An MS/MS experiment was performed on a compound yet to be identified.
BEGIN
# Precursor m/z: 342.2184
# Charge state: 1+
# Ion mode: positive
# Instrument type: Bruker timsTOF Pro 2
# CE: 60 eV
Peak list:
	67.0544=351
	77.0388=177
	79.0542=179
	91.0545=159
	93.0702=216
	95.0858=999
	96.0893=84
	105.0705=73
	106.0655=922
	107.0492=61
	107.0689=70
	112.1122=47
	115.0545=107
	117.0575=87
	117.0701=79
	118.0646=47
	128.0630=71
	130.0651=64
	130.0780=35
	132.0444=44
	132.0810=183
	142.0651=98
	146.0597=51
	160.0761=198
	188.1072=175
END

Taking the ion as [M+H]+, the neutral mass is 342.2184 - 1.0073 = 341.2111 Da.
Even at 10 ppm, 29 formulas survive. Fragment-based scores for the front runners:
C13H27N9S +0.3 ppm, 88%
C20H27N3O2 +2.3 ppm, 98%
C13H24FN9O +6.9 ppm, 95%
C15H25F2N7 -8.3 ppm, 90%
Record: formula C20H27N3O2; mass accuracy +2.3 ppm; RDBE 9; chosen by fragment support.
Fragment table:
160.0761 C10H10NO+, loss of C10H18N2O
132.0810 C9H10N+, loss of C11H18N2O2
106.0655 C7H8N+, loss of C13H20N2O2
95.0858 C7H11+, loss of C13H17N3O2
93.0702 C7H9+, loss of C13H19N3O2
79.0542 C6H7+, loss of C14H21N3O2
67.0544 C5H7+, loss of C15H21N3O2
Substructure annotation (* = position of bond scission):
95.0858 *CC1CC=CCC1
93.0702 *CC1CC=CCC1
79.0542 *C1CC=CCC1
67.0544 *CC=CCC*
It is N-{3-[({[(cyclohex-3-en-1-yl)methyl]carbamoyl}amino)methyl]phenyl}cyclobutanecarboxamide, C20H27N3O2; SMILES string O=C(NCc1cccc(NC(=O)C2CCC2)c1)NCC1CC=CCC1.
